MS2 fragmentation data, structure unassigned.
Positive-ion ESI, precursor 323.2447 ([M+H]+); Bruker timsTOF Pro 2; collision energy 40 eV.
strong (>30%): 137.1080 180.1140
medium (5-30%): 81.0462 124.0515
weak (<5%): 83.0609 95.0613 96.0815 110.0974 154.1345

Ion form [M+H]+; neutral M computed as 323.2447 - 1.0073 = 322.2374.
The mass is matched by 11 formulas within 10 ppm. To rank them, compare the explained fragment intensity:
C17H30N4O2 +1.7 ppm, 100%
C14H31FN4O3 -1.8 ppm, 93%
C10H27FN10O +6.5 ppm, 75%
C15H35N2O3P -3.4 ppm, 37%
C10H30N10S -0.4 ppm, 32%
Chosen: C17H30N4O2. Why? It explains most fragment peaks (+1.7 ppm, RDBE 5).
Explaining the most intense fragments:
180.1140 C9H14N3O+, loss of C8H17NO
154.1345 C8H16N3+, loss of C9H15NO2
137.1080 C8H13N2+, loss of C9H18N2O2
124.0515 C5H6N3O+, loss of C12H25NO
96.0815 C6H10N+, loss of C11H21N3O2
95.0613 C5H7N2+, loss of C12H24N2O2
81.0462 C4H5N2+, loss of C13H26N2O2
Give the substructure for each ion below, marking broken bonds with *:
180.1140 *C(=O)NCc1nccn1CC(C)C
154.1345 *NCc1nccn1CC(C)C
137.1080 *Cc1nccn1CC(C)C
124.0515 *C(=O)NCc1nccn1*
Identified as CC(C)Cn1ccnc1CNC(=O)NC1CC(C)(C)OC1(C)C (molecular formula C17H30N4O2).
